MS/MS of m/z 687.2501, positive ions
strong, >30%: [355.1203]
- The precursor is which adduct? [2M+Na]+
- What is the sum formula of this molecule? C16H20N4O2S
- Instrument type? Bruker timsTOF Pro 2
- CE: 20 eV
- Collision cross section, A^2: 247.9
